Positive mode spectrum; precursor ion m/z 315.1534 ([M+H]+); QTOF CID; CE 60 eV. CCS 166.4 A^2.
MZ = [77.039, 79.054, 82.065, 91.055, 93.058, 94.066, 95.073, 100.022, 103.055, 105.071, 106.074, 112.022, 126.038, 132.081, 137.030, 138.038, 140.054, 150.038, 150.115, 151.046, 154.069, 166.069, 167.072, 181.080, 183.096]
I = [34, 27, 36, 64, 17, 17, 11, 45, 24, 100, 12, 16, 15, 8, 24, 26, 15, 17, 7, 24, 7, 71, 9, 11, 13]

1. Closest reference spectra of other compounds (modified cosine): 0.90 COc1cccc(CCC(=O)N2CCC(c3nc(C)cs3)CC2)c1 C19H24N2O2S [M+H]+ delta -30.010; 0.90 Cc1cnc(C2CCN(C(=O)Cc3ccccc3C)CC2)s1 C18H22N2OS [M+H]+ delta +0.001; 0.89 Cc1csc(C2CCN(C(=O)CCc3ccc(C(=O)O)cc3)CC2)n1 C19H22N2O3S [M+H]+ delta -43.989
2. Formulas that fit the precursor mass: C18H22N2OS (+2.7 ppm), C8H20F2N8OS (+3.9 ppm), C9H22N4O8 (+7.5 ppm), C9H21F2N6O2P (+9.4 ppm), C18H19FN2O2 (+9.8 ppm); 40 CHNOPSFCl formulas within 10 ppm
3. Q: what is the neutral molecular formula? C18H22N2OS
4. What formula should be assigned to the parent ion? C18H23N2OS+
5. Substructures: amide, benzene ring, piperidine, thiazole
6. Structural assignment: Cc1csc(C2CCN(C(=O)CCc3ccccc3)CC2)n1
7. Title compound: 1-[4-(4-methyl-1,3-thiazol-2-yl)piperidin-1-yl]-3-phenylpropan-1-one
